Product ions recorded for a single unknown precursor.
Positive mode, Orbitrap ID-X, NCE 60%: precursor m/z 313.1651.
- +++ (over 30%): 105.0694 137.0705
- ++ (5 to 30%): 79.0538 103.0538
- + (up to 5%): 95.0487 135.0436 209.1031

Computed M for [M+H]+: 313.1651 - 1.0073 = 312.1578
At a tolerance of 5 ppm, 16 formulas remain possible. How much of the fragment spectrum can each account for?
C12H21ClN8 +0.2 ppm, 95%
C16H24O6 +1.7 ppm, 75%
C10H17FN10O +2.4 ppm, 96%
C17H20N4O2 -2.6 ppm, 100%
Preferred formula C17H20N4O2 -- -2.6 ppm, RDBE 10, strongest fragment support.
Fragment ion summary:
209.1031 C9H13N4O2+, loss of C8H8
105.0694 C8H9+, loss of C9H12N4O2
103.0538 C8H7+, loss of C9H14N4O2
79.0538 C6H7+, loss of C11H14N4O2
It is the C17H20N4O2 compound drawn as CC(NC(=O)c1cc(N2CCOCC2)ncn1)c1ccccc1.
Alternative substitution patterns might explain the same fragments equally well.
